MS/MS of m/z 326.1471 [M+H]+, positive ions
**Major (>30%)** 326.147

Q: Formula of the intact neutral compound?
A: C16H18F3N3O
Q: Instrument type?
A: Orbitrap ID-X
Q: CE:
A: NCE 20
